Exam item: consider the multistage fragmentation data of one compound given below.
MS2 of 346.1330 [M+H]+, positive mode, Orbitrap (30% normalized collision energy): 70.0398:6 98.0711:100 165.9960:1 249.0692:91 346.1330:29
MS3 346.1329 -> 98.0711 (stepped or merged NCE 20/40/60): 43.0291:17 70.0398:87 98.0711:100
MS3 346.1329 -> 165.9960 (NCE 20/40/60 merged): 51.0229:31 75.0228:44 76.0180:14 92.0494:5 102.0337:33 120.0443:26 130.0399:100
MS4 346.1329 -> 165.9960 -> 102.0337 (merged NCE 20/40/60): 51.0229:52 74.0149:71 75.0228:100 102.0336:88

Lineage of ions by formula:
C16H20N5O2S+ -(C12H12N2O2S)-> C4H8N3+
C16H20N5O2S+ -(C9H16N4)-> C7H4NO2S+ -(O2S)-> C7H4N+
Question: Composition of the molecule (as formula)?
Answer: C16H19N5O2S
Question: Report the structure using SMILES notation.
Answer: CCn1cnnc1C1CCCCN1S(=O)(=O)c1cccc(C#N)c1
